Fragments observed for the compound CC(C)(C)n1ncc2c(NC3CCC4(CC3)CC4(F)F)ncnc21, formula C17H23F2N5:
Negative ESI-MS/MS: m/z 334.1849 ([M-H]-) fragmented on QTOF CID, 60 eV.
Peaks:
90.009 4
92.025 12
105.034 5
106.029 6
107.036 11
132.032 9 C5H2N5-
132.043 3 C6H4N4-
133.039 21 C5H3N5-
133.052 19
134.047 100 C5H4N5-
158.047 35 C7H4N5-
159.055 2 C7H5N5-
160.063 54 C7H6N5-
172.064 2 C8H6N5-
189.116 7 C10H13N4-
190.111 30 C9H12N5-
212.094 3 C11H10N5-
216.125 15 C11H14N5-
228.125 33 C12H14N5-
284.189 8 C16H22N5-
CCS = 187.1
